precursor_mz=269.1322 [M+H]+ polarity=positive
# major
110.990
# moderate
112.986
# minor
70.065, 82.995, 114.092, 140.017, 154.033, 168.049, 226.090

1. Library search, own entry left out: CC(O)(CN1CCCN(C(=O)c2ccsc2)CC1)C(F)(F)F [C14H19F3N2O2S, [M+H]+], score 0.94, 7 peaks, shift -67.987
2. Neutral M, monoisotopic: 268.1245
3. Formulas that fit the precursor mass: C13H20N2O2S (+1.4 ppm), C8H21ClN6S (+4.6 ppm), C14H21O3P (+7.8 ppm); 19 CHNOPSFCl formulas within 10 ppm
4. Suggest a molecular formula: C13H20N2O2S
5. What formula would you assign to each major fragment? 168.049 C8H10NOS+, 110.990 C5H3OS+
6. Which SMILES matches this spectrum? N1(C(=O)c2cccs2)CCCN(CCCO)CC1
7. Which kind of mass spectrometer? Bruker timsTOF Pro 2
8. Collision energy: 40 eV
9. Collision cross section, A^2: 156.2
